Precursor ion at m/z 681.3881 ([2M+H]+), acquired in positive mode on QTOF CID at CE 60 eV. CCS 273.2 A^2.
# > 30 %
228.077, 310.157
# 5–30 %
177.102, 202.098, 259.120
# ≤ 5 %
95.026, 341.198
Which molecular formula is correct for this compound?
C19H24N4O2
Which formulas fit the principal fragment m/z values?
341.198 C19H25N4O2+; 310.157 C18H20N3O2+; 259.120 C13H15N4O2+; 228.077 C12H10N3O2+; 202.098 C11H12N3O+; 177.102 C10H13N2O+
Putative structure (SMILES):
CNC(=O)c1cccc(NC(=O)c2cnn(C3CCCCC3)c2)c1C
